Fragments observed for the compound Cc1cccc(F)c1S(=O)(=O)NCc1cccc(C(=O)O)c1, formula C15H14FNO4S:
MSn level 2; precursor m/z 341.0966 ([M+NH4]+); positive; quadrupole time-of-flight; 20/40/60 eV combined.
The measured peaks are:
77.0395: 9%
79.0547: 8% [C6H7+]
89.0384: 2% [C7H5+]
107.0489: 8% [C7H7O+]
135.0443: 100% [C8H7O2+]
